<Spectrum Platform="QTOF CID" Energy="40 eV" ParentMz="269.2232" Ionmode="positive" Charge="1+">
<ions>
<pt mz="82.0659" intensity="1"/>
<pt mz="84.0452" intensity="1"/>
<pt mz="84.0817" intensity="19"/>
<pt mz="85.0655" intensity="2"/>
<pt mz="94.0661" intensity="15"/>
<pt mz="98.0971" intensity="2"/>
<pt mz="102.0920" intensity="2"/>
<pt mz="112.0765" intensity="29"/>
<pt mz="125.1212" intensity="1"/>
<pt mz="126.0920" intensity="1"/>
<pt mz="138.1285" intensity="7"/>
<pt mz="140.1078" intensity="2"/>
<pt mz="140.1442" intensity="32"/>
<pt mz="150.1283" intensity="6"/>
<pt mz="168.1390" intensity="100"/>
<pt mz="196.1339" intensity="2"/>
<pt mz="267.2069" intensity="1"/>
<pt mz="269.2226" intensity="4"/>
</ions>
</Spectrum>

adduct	[M+H]+
candidate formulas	C15H28N2O2 (+3.2 ppm), C8H25FN8O (+8.9 ppm)
formula	C15H28N2O2
fragments	168.1390 C10H18NO+, 140.1442 C9H18N+, 112.0765 C6H10NO+
smiles	CC(C)CN1CCC(C(=O)NCC2CCCO2)CC1
